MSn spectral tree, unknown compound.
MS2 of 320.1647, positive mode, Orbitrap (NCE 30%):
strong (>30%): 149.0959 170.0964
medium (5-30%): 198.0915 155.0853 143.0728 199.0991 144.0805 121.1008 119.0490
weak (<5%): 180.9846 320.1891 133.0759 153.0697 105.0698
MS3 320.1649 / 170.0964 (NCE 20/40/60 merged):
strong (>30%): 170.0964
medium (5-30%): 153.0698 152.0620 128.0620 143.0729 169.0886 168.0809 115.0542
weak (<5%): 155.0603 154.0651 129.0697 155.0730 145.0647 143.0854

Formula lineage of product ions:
C21H22NO2+, minus C9H10O2 gives C12H12N+
What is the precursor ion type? [M+H]+. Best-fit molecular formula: C21H21NO2. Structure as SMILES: Cc1ccc(OC(C)C(=O)Nc2ccc3ccccc3c2)c(C)c1.
